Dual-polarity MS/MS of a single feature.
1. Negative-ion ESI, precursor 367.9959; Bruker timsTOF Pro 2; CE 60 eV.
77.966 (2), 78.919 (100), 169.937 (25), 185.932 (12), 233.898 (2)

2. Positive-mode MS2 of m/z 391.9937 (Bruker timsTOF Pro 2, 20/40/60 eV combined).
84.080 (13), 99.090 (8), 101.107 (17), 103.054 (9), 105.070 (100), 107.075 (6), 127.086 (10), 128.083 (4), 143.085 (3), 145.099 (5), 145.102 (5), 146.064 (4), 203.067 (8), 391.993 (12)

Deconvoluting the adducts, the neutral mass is 369.0032 from 367.9959 as [M-H]-; 369.0045 from 391.9937 as [M+Na]+.
Formula	C15H16BrNO3S
Fragments	from the [M-H]- precursor, 169.937 C6H3BrO-, 78.919 Br-
Smiles	COc1cc(S(=O)(=O)NC(C)c2ccccc2)ccc1Br
